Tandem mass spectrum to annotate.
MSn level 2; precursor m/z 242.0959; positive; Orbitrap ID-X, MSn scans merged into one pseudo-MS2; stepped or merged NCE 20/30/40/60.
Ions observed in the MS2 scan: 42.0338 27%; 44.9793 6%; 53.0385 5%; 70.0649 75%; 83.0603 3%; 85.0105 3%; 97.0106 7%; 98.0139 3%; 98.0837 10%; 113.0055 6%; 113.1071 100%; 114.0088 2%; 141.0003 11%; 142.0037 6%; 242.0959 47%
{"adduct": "[M+H]+", "fragments": "113.1071 C6H13N2+, 70.0649 C4H8N+, 42.0338 C2H4N+", "formula": "C10H15N3O2S", "rdbe": "5", "smiles": "CN1CCN(Cc2nc(C(=O)O)cs2)CC1"}
